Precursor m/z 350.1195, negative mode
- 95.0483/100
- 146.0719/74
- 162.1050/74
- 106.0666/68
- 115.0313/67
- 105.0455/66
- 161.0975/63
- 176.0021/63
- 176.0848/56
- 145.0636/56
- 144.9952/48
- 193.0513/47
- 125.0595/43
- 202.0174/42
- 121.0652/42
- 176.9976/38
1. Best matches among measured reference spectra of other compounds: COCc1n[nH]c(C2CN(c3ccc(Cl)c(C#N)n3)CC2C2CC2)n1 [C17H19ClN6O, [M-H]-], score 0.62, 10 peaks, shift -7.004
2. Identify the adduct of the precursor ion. [M-H]-
3. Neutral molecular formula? C16H19ClFN5O
4. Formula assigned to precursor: C16H18ClFN5O-
5. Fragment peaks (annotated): 146.0719 C8H8N3-, 106.0666 C7H8N-, 105.0455 C6H5N2-
6. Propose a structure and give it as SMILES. COCc1n[nH]c(C2CN(c3ncc(Cl)cc3F)CC2C2CC2)n1
7. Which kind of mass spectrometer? Bruker timsTOF Pro 2
8. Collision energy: 60 eV
9. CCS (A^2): 187.1
